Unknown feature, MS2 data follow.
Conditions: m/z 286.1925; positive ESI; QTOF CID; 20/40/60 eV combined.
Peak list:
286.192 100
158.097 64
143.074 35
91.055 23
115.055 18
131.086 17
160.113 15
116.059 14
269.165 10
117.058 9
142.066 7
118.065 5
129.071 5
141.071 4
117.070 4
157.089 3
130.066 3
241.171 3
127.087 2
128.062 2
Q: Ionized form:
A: [M+H]+
Q: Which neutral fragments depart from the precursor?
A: H3N (ammonia) to 269.165
Q: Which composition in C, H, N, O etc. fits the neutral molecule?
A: C17H23N3O
Q: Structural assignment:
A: N#CC(C)(C)c1ccccc1CN1CC(C)C(C(N)=O)C1
